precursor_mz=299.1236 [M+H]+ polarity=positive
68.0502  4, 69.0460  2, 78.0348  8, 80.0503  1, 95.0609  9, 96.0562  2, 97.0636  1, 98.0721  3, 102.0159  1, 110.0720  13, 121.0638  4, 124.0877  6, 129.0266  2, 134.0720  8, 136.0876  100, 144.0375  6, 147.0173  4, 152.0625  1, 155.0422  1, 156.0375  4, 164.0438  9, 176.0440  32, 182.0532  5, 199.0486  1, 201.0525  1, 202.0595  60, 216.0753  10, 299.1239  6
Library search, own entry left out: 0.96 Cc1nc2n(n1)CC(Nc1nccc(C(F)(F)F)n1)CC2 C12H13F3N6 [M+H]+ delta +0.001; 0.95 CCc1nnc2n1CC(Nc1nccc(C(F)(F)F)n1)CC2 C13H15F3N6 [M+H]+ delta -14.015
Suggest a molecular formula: C12H13F3N6
Label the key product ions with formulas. 202.0595 C8H7F3N3+, 176.0440 C6H5F3N3+, 136.0876 C7H10N3+
Interpret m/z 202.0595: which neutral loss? C4H7N3
Write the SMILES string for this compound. c1(NC2CCc3nnc(C)n3C2)nccc(C(F)(F)F)n1
Which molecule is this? N-{3-methyl-5H,6H,7H,8H-[1,2,4]triazolo[4,3-a]pyridin-6-yl}-4-(trifluoromethyl)pyrimidin-2-amine
Instrument: Bruker timsTOF Pro 2
Which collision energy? 40 eV
